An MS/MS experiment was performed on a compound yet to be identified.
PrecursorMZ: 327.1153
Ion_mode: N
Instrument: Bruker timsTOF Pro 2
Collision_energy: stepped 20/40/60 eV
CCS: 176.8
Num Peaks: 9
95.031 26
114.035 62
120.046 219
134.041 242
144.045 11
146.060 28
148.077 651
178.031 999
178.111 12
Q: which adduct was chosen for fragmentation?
[M-H]-
Anyone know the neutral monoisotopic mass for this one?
328.1223
What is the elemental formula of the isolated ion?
C18H16FN2O3-
For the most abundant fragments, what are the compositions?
178.031 C9H5FNO2-, 148.077 C9H10NO-, 134.041 C8H5FN-
Write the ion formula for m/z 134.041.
C8H5FN-
Mass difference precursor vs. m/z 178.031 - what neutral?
C9H11NO
Which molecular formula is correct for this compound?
C18H17FN2O3
Rings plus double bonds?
11
Functional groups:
amide; phenol; benzene ring; aryl fluoride
Suggested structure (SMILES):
O=C(NCC(=O)N1CCCc2cccc(O)c21)c1cccc(F)c1
Identity:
3-fluoro-N-[2-(8-hydroxy-1,2,3,4-tetrahydroquinolin-1-yl)-2-oxoethyl]benzamide
